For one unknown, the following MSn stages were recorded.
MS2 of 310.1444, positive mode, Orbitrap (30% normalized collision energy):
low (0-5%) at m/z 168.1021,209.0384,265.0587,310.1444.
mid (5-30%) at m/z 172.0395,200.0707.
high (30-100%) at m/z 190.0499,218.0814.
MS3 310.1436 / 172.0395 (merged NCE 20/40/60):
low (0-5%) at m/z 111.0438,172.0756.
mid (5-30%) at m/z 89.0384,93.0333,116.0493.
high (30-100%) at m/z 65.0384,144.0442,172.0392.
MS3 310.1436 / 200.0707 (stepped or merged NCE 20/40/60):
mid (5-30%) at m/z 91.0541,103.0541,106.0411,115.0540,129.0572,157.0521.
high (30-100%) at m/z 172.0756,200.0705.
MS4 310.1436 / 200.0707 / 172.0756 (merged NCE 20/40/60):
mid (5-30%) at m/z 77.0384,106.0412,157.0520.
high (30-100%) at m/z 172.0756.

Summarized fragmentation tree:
C19H20NO3+, minus C9H14O gives C10H6NO2+
C19H20NO3+, minus C7H10O gives C12H10NO2+, minus CO gives C11H10NO+
Question: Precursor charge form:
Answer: [M+H]+
Question: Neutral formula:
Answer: C19H19NO3
Question: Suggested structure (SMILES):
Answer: C1=CC2C3CC3C1C1C(=O)N(c3ccccc3OCC)C(=O)C21
